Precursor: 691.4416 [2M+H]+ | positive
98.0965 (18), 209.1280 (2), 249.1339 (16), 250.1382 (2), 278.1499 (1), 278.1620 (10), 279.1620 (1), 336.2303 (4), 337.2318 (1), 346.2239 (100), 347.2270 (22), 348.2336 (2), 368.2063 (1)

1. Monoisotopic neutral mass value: 345.2165
2. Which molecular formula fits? C18H27N5O2
3. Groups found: amide, lactam, piperidine
4. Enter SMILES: O=C(C1CC(=O)N(C2CCCC2)C1)N1CCC(Cn2cncn2)CC1
5. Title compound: 1-cyclopentyl-4-{4-[(1H-1,2,4-triazol-1-yl)methyl]piperidine-1-carbonyl}pyrrolidin-2-one
6. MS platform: Bruker timsTOF Pro 2
7. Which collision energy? 20/40/60 eV combined
8. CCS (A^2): 255.3
